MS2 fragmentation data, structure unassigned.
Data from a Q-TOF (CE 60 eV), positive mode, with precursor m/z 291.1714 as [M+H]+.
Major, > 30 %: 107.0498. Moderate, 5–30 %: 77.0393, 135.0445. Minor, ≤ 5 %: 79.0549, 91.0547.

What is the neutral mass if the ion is [M+H]+? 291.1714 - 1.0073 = 290.1641 Da.
We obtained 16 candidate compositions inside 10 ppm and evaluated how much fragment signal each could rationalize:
C9H22N8OS +1.4 ppm, 100%
C16H22N2O3 +3.7 ppm, 100%
C11H20F2N6O -8.8 ppm, 100%
Equal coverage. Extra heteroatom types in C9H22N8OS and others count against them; C16H22N2O3 stands (+3.7 ppm, RDBE 7).
Annotated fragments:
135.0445 C8H7O2+, loss of C8H16N2O
107.0498 C7H7O+, loss of C9H16N2O2
79.0549 C6H7+, loss of C10H16N2O3
77.0393 C6H5+, loss of C10H18N2O3; phenyl
Pieces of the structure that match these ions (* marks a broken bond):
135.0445 *Cc1ccc(C(=O)O*)cc1
107.0498 *C(=O)c1ccc(*)cc1
79.0549 *c1ccc(*)cc1
77.0393 *c1ccc(*)cc1
Formula C16H22N2O3 - structure CC(C)OC(=O)c1ccc(CN2CCNC(=O)CC2)cc1.
